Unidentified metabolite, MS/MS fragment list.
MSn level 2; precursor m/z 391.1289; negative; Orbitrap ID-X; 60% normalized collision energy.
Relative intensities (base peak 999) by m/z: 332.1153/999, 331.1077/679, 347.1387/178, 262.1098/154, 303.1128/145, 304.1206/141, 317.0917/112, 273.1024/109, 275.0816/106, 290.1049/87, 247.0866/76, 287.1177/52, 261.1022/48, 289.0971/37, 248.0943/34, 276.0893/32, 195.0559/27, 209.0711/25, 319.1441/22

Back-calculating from [M-H]-, 391.1289 + 1.0073 yields a neutral mass of 392.1362 Da.
Neutral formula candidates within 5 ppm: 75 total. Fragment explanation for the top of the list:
C16H21N6O4P 0.0 ppm, 99%
C14H21F5N2O5 -2.3 ppm, 99%
C22H20N2O5 -2.7 ppm, 100%
We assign C22H20N2O5, which fits the MS/MS peaks best (-2.7 ppm; RDBE = 14).
Given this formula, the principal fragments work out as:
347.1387 C21H19N2O3-, loss of carbon dioxide (CO2)
332.1153 C20H16N2O3-, loss of C2H3O2
331.1077 C20H15N2O3-, loss of C2H4O2
317.0917 C19H13N2O3-, loss of C3H6O2
303.1128 C19H15N2O2-, loss of C3H4O3
287.1177 C19H15N2O-, loss of C3H4O4
275.0816 C17H11N2O2-, loss of C5H8O3
273.1024 C18H13N2O-, loss of C4H6O4
247.0866 C16H11N2O-, loss of C6H8O4
Chemical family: Camptothecins
The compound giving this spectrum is 7-Ethyl-10-hydroxycamptothecin, C22H20N2O5, SMILES c1c(O)ccc2nc3c(c(CC)c12)Cn1c-3cc2c(c1=O)COC(=O)C2(O)CC.
